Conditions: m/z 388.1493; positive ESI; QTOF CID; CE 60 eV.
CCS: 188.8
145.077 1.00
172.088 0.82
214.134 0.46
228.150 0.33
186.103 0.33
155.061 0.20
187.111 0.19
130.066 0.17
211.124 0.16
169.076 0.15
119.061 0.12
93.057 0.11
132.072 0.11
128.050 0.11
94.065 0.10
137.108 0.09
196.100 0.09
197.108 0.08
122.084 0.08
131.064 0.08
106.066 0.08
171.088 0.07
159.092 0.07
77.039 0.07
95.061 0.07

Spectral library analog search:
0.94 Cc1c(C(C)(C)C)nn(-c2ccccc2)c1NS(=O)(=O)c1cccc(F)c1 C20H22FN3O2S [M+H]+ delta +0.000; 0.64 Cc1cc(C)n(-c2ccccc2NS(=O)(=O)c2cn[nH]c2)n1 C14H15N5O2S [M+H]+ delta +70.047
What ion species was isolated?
[M+H]+
Candidate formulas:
C20H22FN3O2S (+0.9 ppm), C13H27Cl2N5O4 (-5.1 ppm), C14H22ClF4N5O (-7.4 ppm), C12H23F2N5O5S (+8.3 ppm), C19H21F4NO3 (-9.6 ppm); 110 CHNOPSFCl formulas within 10 ppm
Neutral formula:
C20H22FN3O2S
Fragment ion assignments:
228.150 C14H18N3+, 214.134 C13H16N3+, 155.061 C10H7N2+
Substructure-indicative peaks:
77.039 = phenyl
Inferred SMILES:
Cc1c(C(C)(C)C)nn(-c2ccccc2)c1NS(=O)(=O)c1ccc(F)cc1
Identify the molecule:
N-(3-tert-butyl-4-methyl-1-phenyl-1H-pyrazol-5-yl)-4-fluorobenzene-1-sulfonamide
